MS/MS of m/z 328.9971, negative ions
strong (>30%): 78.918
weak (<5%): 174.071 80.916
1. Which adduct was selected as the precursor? [M-H]-
2. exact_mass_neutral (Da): 330.0038
3. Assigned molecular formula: C12H15BrN2O2S
4. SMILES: O=S(=O)(NC1CC2CCC1C2)c1cncc(Br)c1
5. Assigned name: N-{bicyclo[2.2.1]heptan-2-yl}-5-bromopyridine-3-sulfonamide
6. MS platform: Bruker timsTOF Pro 2
7. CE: 60 eV
8. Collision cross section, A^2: 174.5
